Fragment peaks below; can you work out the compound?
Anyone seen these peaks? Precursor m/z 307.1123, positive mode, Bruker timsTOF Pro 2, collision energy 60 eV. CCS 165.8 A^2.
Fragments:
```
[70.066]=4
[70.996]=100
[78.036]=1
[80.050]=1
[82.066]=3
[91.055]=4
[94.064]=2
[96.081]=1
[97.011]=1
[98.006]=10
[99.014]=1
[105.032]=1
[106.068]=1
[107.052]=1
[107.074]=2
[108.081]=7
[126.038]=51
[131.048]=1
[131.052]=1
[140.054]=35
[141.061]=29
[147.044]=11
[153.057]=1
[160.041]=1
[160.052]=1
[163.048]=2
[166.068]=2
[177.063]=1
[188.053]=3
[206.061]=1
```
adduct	[M+H]+
formula	C15H18N2O3S
smiles	c1(C(C)C)nc(COc2ccc(OCC(N)=O)cc2)cs1
name	2-(4-{[2-(propan-2-yl)-1,3-thiazol-4-yl]methoxy}phenoxy)acetamide
